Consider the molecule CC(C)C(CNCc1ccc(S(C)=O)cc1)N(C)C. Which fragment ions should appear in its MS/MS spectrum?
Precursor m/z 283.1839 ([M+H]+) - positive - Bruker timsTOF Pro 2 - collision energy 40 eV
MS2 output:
72.082 3 = C4H10N+
105.070 3 = C8H9+
107.050 100
114.128 9 = C7H16N+
125.042 2 = C7H9S+
138.014 17 = C7H6OS+
153.037 56 = C8H9OS+
CCS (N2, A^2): 168.4
